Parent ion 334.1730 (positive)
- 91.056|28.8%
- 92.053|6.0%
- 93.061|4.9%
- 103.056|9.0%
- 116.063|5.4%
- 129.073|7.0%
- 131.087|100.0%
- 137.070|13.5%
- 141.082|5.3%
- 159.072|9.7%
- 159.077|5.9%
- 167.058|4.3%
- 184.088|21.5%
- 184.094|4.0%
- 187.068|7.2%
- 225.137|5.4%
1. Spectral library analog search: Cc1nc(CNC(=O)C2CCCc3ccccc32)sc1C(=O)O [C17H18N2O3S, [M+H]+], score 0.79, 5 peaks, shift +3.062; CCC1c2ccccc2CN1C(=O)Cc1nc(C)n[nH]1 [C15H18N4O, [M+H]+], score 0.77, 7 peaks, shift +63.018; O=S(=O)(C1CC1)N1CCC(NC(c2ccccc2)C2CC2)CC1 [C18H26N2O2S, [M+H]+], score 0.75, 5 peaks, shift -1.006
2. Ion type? [M+H]+
3. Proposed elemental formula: C18H21F2N3O
4. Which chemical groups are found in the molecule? amide; benzene ring; pyrazole
5. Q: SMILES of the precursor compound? Cc1nn(C(F)F)c(C)c1CC(=O)NC1CCc2ccccc2C1
6. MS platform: Bruker timsTOF Pro 2
7. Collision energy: 40 eV
8. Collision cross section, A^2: 198.1
